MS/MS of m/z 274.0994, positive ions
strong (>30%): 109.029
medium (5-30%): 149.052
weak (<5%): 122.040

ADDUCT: [M+H]+
CANDIDATE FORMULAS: C14H12FN3O2 (+2.8 ppm), C12H17FNO3P (-3.2 ppm), C13H17ClFNO2 (-3.9 ppm); 26 CHNOPSFCl formulas within 10 ppm
FORMULA: C14H12FN3O2
SMILES: Cc1occc1C(=O)NCc1nc2cc(F)ccc2[nH]1
INSTRUMENT: Bruker timsTOF Pro 2
COLLISION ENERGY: 40 eV
CCS: 162.2
